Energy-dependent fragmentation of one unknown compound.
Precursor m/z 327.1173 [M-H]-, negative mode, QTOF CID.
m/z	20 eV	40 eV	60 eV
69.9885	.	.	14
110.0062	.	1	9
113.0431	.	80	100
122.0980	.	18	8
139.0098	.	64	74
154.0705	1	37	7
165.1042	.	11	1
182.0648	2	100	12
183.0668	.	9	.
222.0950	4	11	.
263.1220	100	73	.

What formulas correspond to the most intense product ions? 263.1220 C14H19N2OS-; 222.0950 C12H16NOS-; 182.0648 C9H12NOS-; 139.0098 C6H5NOS-. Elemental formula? C15H21FN2O3S. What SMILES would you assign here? OC(=O)C1(CF)CCN(C(=O)c2sc(C)nc2CC(C)C)C1. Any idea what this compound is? 3-(fluoromethyl)-1-[2-methyl-4-(2-methylpropyl)-1,3-thiazole-5-carbonyl]pyrrolidine-3-carboxylic acid.
